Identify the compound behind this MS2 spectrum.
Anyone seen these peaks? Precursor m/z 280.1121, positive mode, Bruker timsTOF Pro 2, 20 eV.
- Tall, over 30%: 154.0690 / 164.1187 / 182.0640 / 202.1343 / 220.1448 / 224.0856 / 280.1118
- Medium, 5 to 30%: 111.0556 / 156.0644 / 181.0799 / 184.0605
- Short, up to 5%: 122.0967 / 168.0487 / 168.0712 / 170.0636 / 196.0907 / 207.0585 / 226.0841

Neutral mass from [M+H]+: 280.1121 - 1.0073 = 279.1048 Da.
Neutral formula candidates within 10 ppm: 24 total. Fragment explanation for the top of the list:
C10H18FN3O3S -1.7 ppm, 69%
C13H17N3O2S +2.4 ppm, 96%
C11H22NO3PS -3.5 ppm, 46%
C8H18ClN7S +5.5 ppm, 57%
On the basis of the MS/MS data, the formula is C13H17N3O2S (+2.4 ppm; 7 rings and double bonds).
Formulas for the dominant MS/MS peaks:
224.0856 C10H14N3OS+, loss of C3H4O
196.0907 C9H14N3S+, loss of C4H4O2
182.0640 C9H12NOS+, loss of C4H6N2O
170.0636 C8H12NOS+, loss of C5H6N2O
154.0690 C8H12NS+, loss of C5H6N2O2
111.0556 C5H7N2O+, loss of C8H11NOS
Observed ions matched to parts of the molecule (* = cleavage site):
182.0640 *Cn1c2c(sc1=O)CCCCC2
170.0636 *n1c2c(sc1=O)CCCCC2
111.0556 *Cc1noc(CC)n1
The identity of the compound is CCc1nc(Cn2c3c(sc2=O)CCCCC3)no1, formula C13H17N3O2S.
